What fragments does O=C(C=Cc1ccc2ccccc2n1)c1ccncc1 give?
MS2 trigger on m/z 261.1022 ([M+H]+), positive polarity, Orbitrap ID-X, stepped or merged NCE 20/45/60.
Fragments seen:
dominant, above 30% of base peak: 233.108 [C16H13N2+] / 261.103 [C17H13N2O+]
intermediate, 5-30%: 78.034 [C5H4N+] / 80.049 [C5H6N+] / 106.029 [C6H4NO+] / 128.050 [C9H6N+] / 154.065 [C11H8N+] / 206.097 / 218.085 / 231.092 [C16H11N2+] / 232.100 [C16H12N2+] / 243.092 [C17H11N2+]
minor, below 5%: 51.023 / 104.050 [C7H6N+] / 117.057 / 146.060 / 167.073 / 182.061 [C12H8NO+] / 217.089 / 242.085 [C17H10N2+]
